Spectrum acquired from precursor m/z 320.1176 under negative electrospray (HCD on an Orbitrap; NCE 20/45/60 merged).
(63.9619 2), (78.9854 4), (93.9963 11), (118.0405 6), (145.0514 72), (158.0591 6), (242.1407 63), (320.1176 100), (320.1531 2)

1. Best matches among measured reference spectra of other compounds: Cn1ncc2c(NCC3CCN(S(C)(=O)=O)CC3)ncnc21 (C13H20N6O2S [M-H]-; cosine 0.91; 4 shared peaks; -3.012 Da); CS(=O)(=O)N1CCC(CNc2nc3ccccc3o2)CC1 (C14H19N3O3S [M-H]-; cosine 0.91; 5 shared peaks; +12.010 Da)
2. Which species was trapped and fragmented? [M-H]-
3. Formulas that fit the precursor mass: C14H19N5O2S (-3.3 ppm), C8H18F3N5O5 (-3.5 ppm), C11H21Cl2N7 (+4.1 ppm), C15H25Cl2NO2 (-4.2 ppm); 22 CHNOPSFCl formulas within 5 ppm
4. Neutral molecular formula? C14H19N5O2S
5. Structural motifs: sulfonamide, pyridine, piperidine, pyrimidine
6. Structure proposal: CS(=O)(=O)N1CCC(CNc2ncnc3cnccc23)CC1
